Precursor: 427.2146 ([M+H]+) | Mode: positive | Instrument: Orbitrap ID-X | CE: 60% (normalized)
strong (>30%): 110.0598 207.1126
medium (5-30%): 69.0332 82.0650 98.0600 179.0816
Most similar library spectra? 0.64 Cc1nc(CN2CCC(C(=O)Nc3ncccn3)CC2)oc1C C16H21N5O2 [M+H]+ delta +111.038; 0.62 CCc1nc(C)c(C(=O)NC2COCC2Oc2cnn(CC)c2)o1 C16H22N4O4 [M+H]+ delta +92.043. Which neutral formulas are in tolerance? C16H27FN10OS (-0.2 ppm), C23H27FN4O3 (+1.4 ppm), C13H25F3N10O3 (+2.4 ppm), C15H26N10O5 (-3.4 ppm), C19H36Cl2N2O4 (+5.0 ppm); 56 CHNOPSFCl formulas within 5 ppm. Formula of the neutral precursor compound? C23H27FN4O3. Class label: Pyridopyrimidines. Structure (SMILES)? Cc1nc2n(c(=O)c1CCN1CCC(c3noc4cc(F)ccc34)CC1)CCCC2O. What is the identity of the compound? Paliperidone.
